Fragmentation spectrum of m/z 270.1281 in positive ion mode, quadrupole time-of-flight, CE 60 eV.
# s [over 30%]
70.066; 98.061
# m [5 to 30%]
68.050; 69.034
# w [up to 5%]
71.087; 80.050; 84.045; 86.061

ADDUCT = [M+H]+
FORMULA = C12H19N3O2S
SMILES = CC(C)C(C)Sc1nnc(CN2CCCC2=O)o1
